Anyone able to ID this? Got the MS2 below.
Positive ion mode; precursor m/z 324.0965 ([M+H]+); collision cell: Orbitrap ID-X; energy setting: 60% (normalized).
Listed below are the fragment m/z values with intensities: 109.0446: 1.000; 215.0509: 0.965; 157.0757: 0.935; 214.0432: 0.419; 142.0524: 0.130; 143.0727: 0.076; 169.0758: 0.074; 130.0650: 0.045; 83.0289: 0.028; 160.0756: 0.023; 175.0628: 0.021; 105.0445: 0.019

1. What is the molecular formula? C18H14FN3S
2. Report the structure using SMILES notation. Cc1cc2nnc(SCc3ccccc3F)n2c2ccccc12
